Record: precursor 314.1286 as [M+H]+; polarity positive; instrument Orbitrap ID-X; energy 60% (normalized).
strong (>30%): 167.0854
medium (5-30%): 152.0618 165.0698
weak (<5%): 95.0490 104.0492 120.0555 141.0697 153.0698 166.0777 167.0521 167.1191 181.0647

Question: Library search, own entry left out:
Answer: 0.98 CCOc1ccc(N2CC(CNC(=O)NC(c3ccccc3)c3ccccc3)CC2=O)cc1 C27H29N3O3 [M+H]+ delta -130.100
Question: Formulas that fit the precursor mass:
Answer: C20H15N3O (-0.6 ppm), C10H21F2N5S2 (+2.2 ppm), C15H15F4N3 (+3.6 ppm); 20 CHNOPSFCl formulas within 5 ppm
Question: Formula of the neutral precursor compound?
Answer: C20H15N3O
Question: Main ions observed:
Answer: 167.0854 C13H11+, 165.0698 C13H9+, 152.0618 C12H8+
Question: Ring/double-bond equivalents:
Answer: 15
Question: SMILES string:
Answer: O=C(Cn1nnc2ccccc21)c1ccc(-c2ccccc2)cc1
